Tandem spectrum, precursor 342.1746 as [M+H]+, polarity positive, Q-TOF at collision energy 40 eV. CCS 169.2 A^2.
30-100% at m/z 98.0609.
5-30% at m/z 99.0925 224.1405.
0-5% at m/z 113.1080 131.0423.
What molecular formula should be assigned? C15H21F2N5O2. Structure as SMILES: n1ccn(C(F)F)c1CN1CCN(C(=O)C2CCC(=O)N2C)CC1.
